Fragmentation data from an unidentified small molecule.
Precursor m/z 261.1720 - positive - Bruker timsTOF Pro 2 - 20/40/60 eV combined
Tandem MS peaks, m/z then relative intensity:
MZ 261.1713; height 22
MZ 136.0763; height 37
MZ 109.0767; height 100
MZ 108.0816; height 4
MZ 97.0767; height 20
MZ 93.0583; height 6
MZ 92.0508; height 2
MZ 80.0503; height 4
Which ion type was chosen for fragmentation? [M+H]+. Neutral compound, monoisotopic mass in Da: 260.1637. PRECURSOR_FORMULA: C14H21N4O+. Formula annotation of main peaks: 136.0763 C8H10NO+; 109.0767 C6H9N2+; 108.0816 C7H10N+; 97.0767 C5H9N2+; 93.0583 C6H7N+. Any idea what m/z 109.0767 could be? C6H9N2+. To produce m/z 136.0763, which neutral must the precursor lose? C6H11N3. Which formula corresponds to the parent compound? C14H20N4O. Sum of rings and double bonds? 7. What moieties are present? amide, pyrazole. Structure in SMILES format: c1(CNC(=O)c2cc[nH]c2C(C)C)cnn(C)c1C. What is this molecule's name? N-[(1,5-dimethyl-1H-pyrazol-4-yl)methyl]-2-(propan-2-yl)-1H-pyrrole-3-carboxamide.
